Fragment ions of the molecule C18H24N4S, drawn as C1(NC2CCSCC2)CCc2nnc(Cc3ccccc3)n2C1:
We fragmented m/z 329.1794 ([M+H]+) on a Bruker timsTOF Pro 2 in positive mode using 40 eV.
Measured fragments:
212.119(100) | 186.103(48) | 134.072(23) | 101.043(23) | 156.085(23) | 329.180(13)
174.103(12) | 91.055(11) | 229.146(11) | 214.135(9) | 108.056(5) | 145.076(5)
241.145(3) | 99.027(3) | 96.081(3) | 200.119(2) | 160.087(2)
Collision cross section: 179.9
